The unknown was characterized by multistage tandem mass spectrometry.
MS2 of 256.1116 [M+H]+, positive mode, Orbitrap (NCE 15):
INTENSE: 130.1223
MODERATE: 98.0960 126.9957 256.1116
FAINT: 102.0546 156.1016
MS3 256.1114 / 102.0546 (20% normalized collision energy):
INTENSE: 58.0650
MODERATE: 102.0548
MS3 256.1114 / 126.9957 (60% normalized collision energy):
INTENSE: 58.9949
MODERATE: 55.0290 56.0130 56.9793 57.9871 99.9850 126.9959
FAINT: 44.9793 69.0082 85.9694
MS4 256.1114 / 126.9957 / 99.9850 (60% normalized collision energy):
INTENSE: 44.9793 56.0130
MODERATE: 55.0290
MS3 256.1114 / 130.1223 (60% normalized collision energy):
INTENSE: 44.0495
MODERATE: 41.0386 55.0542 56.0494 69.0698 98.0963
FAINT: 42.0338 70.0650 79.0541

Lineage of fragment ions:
C11H18N3O2S+, minus C7H15NO gives C4H3N2OS+, minus CHN gives C3H2NOS+
C11H18N3O2S+, minus C4H2N2OS gives C7H16NO+
{"formula": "C11H17N3O2S", "smiles": "COC1CCCN(C(=O)Nc2nccs2)CC1"}
